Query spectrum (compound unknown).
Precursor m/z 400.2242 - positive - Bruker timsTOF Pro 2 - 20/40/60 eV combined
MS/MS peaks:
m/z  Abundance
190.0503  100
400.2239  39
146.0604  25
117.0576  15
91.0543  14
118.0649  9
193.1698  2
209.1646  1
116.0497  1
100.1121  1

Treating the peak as [M+H]+ leaves a neutral of 400.2242 - 1.0073 = 399.2169 Da.
64 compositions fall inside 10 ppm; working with C22H29N3O4 (+2.8 ppm; RDBE 10).
Candidate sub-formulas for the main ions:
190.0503 C10H8NO3+, loss of C12H22N2O
146.0604 C9H8NO+, loss of C13H22N2O3
118.0649 C8H8N+, loss of C14H22N2O4
117.0576 C8H7N+, loss of C14H23N2O4
Cleaved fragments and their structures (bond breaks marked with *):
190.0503 *C(=O)c1ccc(N2CCOC2=O)cc1
Candidate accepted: O=C(c1ccc(N2CCOC2=O)cc1)N1CCC(C(=O)N2CCCCCC2)CC1, C22H29N3O4.
